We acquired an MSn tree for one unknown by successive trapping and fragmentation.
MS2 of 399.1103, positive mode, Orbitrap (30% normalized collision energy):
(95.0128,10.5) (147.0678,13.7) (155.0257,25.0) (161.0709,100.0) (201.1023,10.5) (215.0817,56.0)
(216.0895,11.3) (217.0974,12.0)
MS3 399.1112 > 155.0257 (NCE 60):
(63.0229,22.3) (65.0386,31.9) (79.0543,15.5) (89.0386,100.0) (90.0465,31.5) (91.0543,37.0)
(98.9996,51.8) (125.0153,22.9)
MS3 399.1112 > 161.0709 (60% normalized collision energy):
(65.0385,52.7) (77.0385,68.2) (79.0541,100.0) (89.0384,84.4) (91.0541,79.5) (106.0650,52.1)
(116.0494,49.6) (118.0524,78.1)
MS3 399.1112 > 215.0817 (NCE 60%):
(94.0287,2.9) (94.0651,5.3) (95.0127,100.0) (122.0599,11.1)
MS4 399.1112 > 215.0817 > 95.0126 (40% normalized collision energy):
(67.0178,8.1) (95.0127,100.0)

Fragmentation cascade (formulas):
C21H20ClN2O4+ -(C13H12N2O3)-> C8H8ClO+
C21H20ClN2O4+ -(C12H11ClO3)-> C9H9N2O+
C21H20ClN2O4+ -(C9H9ClO2)-> C12H11N2O2+ -(C7H8N2)-> C5H3O2+
The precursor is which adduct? [M+H]+. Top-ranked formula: C21H19ClN2O4. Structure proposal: Cc1ccc(NC(=O)c2ccco2)cc1NC(=O)COc1ccc(Cl)cc1C.
